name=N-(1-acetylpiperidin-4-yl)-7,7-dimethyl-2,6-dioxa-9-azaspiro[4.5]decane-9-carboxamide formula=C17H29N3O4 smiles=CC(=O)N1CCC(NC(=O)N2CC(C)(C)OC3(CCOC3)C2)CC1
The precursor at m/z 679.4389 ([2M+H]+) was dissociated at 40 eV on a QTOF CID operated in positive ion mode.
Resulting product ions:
340.223 100
172.134 27
169.097 5
154.123 5
